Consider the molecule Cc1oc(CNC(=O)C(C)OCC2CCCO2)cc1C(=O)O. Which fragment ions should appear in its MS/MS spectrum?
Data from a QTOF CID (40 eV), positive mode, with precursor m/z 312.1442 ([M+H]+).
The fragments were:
79.019 6
93.035 2
121.029 52
139.040 100
CCS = 177.8
